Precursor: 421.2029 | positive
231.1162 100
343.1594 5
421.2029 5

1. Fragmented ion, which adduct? [M+H]+
2. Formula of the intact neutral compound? C19H28N6O3S
3. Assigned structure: Cc1cc(C)n(-c2cc(OCC3CCN(S(=O)(=O)N4CCCC4)CC3)ncn2)n1
4. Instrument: Orbitrap ID-X
5. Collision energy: NCE 15
